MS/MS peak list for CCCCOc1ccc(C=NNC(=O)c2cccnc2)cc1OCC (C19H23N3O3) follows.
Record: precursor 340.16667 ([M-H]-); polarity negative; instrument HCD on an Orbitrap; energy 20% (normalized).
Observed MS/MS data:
major [over 30%]:
283.09643; 340.16677
moderate [5 to 30%]:
162.05616
